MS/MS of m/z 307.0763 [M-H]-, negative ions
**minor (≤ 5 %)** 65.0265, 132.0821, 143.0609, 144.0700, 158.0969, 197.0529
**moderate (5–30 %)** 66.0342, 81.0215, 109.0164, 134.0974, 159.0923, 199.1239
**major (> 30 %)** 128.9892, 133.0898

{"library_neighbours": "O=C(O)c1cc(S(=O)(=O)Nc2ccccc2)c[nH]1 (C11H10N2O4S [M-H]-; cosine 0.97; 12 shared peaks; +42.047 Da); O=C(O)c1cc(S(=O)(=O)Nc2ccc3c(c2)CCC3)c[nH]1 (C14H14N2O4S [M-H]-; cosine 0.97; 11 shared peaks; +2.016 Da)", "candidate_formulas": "C14H14ClFN4O (-1.4 ppm), C14H16N2O4S (+1.6 ppm), C9H14ClF5N4 (+2.8 ppm); 63 CHNOPSFCl formulas within 10 ppm", "formula": "C14H16N2O4S", "name": "4-{[3-(propan-2-yl)phenyl]sulfamoyl}-1H-pyrrole-2-carboxylic acid", "smiles": "CC(C)c1cccc(NS(=O)(=O)c2c[nH]c(C(=O)O)c2)c1", "instrument": "Bruker timsTOF Pro 2", "collision_energy": "40 eV", "ccs": "166.6"}
